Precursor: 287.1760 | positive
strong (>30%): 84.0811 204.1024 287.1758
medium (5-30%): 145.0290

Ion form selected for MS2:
[M+H]+
Exact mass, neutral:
286.1681
Formula:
C17H22N2O2
Hydrogen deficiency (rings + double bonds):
8
Output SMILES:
CCCN(C(=O)c1coc2ccccc12)C1CCNCC1
MS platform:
Bruker timsTOF Pro 2
CE:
20 eV
CCS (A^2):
170.6
